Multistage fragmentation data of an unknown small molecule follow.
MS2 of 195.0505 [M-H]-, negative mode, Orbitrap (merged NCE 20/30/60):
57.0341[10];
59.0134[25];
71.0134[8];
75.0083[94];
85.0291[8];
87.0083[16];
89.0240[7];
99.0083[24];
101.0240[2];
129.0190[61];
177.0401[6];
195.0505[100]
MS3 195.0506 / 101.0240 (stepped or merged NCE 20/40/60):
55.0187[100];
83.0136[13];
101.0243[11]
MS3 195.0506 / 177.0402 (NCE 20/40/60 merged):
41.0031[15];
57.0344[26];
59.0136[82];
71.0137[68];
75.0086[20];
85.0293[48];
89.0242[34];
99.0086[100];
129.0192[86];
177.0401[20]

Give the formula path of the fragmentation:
C6H11O7-, minus C2H6O4 gives C4H5O3-
C6H11O7-, minus H2O gives C6H9O6-
{"formula": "C6H12O7", "np_class": "Carbohydrates; Saccharides; Monosaccharides", "name": "gluconic acid", "smiles": "O=C(O)C(O)C(O)C(O)C(O)CO", "reported_from": "Escherichia coli, Arabidopsis thaliana, Vicia faba, Penicillium expansum, among others"}
